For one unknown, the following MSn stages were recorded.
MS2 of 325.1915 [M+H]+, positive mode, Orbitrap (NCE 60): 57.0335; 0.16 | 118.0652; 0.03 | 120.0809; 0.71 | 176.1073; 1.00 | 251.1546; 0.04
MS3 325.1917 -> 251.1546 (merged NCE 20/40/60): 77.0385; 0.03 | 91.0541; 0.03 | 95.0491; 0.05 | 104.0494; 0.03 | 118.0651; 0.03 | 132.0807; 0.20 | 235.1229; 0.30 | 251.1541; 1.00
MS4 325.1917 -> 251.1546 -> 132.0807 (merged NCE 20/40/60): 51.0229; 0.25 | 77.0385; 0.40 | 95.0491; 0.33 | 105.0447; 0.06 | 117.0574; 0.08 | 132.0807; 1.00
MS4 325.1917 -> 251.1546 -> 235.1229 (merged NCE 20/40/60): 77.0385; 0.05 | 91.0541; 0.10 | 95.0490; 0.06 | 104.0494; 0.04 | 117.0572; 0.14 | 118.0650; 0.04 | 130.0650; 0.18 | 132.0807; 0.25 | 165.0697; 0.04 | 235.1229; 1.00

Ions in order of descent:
C20H25N2O2+ -(C3H6O2)-> C17H19N2+ -(C8H9N)-> C9H10N+
C20H25N2O2+ -(C3H6O2)-> C17H19N2+ -(CH4)-> C16H15N2+
1. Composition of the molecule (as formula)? C20H24N2O2
2. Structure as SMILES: CCC(=O)N(CCN(C(=O)CC)c1ccccc1)c1ccccc1
